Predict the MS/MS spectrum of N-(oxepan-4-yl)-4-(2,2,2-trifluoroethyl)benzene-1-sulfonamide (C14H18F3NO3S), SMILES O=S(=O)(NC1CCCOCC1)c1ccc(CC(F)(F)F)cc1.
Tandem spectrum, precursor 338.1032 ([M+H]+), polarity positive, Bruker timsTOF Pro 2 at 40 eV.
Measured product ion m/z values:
ProductMz	Rel. Int.
69.071	2
77.040	5
79.055	36
81.070	100
99.080	3
109.045	3
139.035	3
159.042	9
187.047	5
Ion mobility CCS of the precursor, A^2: 171.2
